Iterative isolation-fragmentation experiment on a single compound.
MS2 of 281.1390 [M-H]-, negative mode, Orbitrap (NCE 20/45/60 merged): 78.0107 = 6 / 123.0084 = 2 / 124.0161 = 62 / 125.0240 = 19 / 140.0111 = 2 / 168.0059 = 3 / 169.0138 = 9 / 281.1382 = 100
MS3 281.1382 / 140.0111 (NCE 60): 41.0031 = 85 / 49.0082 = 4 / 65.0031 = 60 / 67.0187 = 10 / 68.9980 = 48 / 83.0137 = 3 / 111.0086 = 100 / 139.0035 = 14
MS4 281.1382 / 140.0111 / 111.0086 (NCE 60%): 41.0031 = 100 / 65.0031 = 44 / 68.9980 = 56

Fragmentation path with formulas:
C15H21O5-, minus C9H17O gives C6H4O4-, minus CHO gives C5H3O3-
Formula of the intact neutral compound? C15H22O5
What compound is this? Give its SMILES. CCCCCCCCOC(=O)c1cc(O)c(O)c(O)c1
Molecule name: Octyl gallate
